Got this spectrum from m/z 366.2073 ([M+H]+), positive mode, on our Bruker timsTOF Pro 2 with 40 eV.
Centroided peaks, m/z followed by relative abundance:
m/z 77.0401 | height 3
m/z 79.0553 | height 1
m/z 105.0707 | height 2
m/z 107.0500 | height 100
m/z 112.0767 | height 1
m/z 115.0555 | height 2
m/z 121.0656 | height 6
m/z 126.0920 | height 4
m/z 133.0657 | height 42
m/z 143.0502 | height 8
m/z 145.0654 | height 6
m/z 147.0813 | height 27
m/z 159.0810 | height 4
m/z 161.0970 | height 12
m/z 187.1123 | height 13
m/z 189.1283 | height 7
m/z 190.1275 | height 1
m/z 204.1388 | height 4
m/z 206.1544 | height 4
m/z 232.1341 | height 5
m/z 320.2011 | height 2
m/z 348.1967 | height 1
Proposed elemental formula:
C23H27NO3
What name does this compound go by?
2-{4-[2-(4-hydroxyphenyl)ethyl]piperidine-1-carbonyl}-2,3-dihydro-1H-inden-2-ol
Annotation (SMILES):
c1cc(O)ccc1CCC1CCN(C(=O)C2(O)Cc3ccccc3C2)CC1
